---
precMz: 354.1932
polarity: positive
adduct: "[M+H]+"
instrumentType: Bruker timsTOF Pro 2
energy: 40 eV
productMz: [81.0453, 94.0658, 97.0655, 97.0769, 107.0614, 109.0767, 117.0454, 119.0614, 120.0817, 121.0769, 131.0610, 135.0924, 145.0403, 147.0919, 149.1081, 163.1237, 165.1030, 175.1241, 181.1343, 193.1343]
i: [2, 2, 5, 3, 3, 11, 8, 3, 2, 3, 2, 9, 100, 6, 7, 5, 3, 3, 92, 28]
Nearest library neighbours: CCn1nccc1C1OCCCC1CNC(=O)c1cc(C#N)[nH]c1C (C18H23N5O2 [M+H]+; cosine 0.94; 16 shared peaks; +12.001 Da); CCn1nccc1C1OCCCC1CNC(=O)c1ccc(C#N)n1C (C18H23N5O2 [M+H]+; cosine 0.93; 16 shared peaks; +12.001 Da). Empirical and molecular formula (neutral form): C19H23N5O2. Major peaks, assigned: 193.1343 C11H17N2O+, 181.1343 C10H17N2O+, 149.1081 C9H13N2+, 147.0919 C9H11N2+, 145.0403 C8H5N2O+, 135.0924 C8H11N2+, 117.0454 C7H5N2+, 109.0767 C6H9N2+. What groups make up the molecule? amide, pyridine, pyrazole. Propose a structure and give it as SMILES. CCn1nccc1C1OCCCC1CNC(=O)c1cc2cccnc2[nH]1.
